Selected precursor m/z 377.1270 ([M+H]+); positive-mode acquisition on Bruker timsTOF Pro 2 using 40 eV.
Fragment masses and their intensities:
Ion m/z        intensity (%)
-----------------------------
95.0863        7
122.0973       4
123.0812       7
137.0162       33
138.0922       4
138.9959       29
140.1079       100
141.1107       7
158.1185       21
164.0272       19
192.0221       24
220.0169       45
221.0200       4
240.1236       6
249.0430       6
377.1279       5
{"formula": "C19H21ClN2O4", "smiles": "c1(-c2nc(CC(=O)N3CCCCC3CCC(=O)O)co2)ccc(Cl)cc1"}
